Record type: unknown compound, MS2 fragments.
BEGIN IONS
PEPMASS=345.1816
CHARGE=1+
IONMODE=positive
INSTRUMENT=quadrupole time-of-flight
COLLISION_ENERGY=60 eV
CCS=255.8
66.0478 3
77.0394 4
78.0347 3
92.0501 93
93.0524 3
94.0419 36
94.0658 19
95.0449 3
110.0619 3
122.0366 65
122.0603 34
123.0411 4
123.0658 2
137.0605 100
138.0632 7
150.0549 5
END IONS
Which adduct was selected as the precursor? [M+H]+
Elemental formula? C19H24N2O4
Substructures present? amide; methoxy; benzene ring; pyridine
Q: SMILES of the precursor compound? CCCOc1ccc(CNC(=O)Cn2cccc(C)c2=O)cc1OC
